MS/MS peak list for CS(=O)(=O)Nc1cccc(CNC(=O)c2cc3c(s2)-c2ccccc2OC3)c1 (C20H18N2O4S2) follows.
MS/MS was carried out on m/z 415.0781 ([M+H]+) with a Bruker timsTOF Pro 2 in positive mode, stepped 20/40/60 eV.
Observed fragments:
78.047; 38 | 105.058; 21 | 184.043; 100 | 187.022; 15 | 189.037; 34 | 215.017; 38 | 415.079; 59
CCS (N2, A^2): 195.8
